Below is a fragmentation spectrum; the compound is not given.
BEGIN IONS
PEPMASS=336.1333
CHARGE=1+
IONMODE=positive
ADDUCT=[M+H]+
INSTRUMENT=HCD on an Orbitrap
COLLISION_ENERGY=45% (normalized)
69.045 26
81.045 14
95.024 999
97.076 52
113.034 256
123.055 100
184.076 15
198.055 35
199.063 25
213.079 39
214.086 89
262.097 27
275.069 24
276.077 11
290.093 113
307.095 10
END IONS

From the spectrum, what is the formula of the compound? C19H17N3O3. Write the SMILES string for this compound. CCn1nccc1C(=O)Nc1cc2oc3ccccc3c2cc1OC.
